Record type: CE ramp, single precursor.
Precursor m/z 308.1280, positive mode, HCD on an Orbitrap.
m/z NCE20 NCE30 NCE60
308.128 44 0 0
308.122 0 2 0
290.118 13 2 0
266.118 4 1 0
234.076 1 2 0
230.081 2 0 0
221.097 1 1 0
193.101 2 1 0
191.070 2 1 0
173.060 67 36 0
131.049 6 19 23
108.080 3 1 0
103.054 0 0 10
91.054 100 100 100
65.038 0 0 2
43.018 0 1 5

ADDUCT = [M+H]+
FRAGMENTS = 290.118 C19H16NO2+; 173.060 C11H9O2+; 131.049 C9H7O+; 91.054 C7H7+
FORMULA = C19H17NO3
SMILES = c1(C2C(C(C)=O)=C(O)C(=O)N2Cc2ccccc2)ccccc1
NAME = 4-acetyl-1-benzyl-3-hydroxy-5-phenyl-1,5-dihydro-2H-pyrrol-2-one
